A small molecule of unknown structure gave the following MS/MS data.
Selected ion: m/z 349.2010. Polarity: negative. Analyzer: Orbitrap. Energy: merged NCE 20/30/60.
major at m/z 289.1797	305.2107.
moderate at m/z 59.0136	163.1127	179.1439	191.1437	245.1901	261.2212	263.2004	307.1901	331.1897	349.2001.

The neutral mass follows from [M-H]- as 349.2010 + 1.0073 = 350.2083 Da.
Formula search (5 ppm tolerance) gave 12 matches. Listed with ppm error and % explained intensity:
C14H31N4O4P 0.0 ppm, 100%
C13H27FN6O4 +1.4 ppm, 96%
C20H30O5 -3.0 ppm, 100%
Equal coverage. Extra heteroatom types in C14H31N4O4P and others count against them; C20H30O5 stands (-3.0 ppm, RDBE 6).
Proposed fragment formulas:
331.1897 C20H27O4-, loss of water (H2O)
307.1901 C18H27O4-, loss of ketene (C2H2O)
305.2107 C19H29O3-, loss of carbon dioxide (CO2)
289.1797 C18H25O3-, loss of acetic acid (C2H4O2)
191.1437 C13H19O-, loss of C7H10O4
179.1439 C12H19O-, loss of C8H10O4
59.0136 C2H3O2-, loss of C18H26O3; acetate or sugar cross-ring ion
Which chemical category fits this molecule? Eicosanoids
It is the C20H30O5 compound drawn as C(CCCC(=O)O)CCCC1(OC(C)=O)C=CC(=O)C1CC=CCC.
